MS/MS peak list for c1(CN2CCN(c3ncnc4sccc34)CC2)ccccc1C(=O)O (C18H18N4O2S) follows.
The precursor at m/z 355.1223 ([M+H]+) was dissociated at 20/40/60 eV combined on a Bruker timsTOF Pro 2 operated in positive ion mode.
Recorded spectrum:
(77.0388 6) C6H5+
(79.0546 5) C6H7+
(91.0547 5) C7H7+
(107.0497 2) C7H7O+
(119.0494 3) C8H7O+
(132.0449 3) C8H6NO+
(135.0016 17) C6H3N2S+
(135.0448 25) C8H7O2+
(151.0329 4)
(152.0290 5) C6H6N3S+
(160.0762 16) C10H10NO+
(178.0441 100) C8H8N3S+
(180.0407 6)
(204.0597 25) C10H10N3S+
(221.0862 3) C10H13N4S+
(355.1235 88) C18H19N4O2S+
